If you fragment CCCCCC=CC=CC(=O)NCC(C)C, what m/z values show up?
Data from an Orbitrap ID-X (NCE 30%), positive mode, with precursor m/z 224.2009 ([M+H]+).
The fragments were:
57.0695|64(C4H9+) 67.0538|18(C5H7+) 69.0695|49(C5H9+) 81.0331|30(C5H5O+) 81.0695|24(C6H9+) 95.0487|23(C6H7O+) 168.1381|29(C10H18NO+) 224.2010|100(C14H26NO+)
